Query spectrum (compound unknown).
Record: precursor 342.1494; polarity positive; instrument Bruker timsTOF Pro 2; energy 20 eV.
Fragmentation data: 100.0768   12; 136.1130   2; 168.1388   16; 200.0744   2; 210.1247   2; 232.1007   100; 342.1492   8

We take [M+H]+, so the intact neutral weighs 342.1494 - 1.0073 = 341.1421 Da.
52 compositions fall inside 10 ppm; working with C15H23N3O4S (+3.5 ppm; RDBE 6).
Interpretation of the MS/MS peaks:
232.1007 C10H18NO3S+, loss of C5H6N2O
100.0768 C5H10NO+, loss of C10H14N2O3S
Structural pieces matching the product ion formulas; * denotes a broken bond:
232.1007 *C1CC(OC)CN1S(=O)(=O)CCC1CC1
100.0768 *C1CC(OC)CN1*
Identified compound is 3-cyclopropyl-5-[(2R,4S)-1-(2-cyclopropylethanesulfonyl)-4-methoxypyrrolidin-2-yl]-1,2,4-oxadiazole; C15H23N3O4S; COC1CC(c2nc(C3CC3)no2)N(S(=O)(=O)CCC2CC2)C1
